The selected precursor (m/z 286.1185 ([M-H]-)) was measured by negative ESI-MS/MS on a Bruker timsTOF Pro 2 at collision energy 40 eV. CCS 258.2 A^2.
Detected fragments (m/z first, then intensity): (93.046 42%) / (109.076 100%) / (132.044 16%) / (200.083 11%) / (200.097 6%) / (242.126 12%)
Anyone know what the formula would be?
C15H17N3O3
Inferred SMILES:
CC(C)n1ccc(C(=O)Nc2ccccc2CC(=O)O)n1
